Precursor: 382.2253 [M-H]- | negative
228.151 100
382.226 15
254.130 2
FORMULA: C21H29N5O2
RDBE: 10
SMILES: C(=O)(NCC1CN(C(C)=O)C1)NC(c1nc2ccccc2[nH]1)C1CCCCC1
INSTRUMENT: Bruker timsTOF Pro 2
COLLISION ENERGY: 20 eV
CCS: 198.3
